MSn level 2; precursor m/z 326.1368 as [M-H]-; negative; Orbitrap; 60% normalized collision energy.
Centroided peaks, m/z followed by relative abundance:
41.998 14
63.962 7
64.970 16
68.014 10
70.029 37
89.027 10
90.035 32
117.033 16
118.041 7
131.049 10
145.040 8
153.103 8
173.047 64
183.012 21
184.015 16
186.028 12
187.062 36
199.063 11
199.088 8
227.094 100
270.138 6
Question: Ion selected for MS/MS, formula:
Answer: C15H16N7O2-
Question: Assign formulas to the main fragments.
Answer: 227.094 C12H11N4O-, 173.047 C8H5N4O-, 70.029 C3H4NO-
Question: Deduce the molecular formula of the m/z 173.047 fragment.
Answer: C8H5N4O-
Question: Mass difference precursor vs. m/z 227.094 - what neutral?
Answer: C3H5N3O
Question: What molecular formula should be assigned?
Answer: C15H17N7O2
Question: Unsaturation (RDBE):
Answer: 11
Question: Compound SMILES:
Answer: O=C(c1ccc2n[nH]nc2c1)N1CCCC(n2cc(CO)nn2)C1
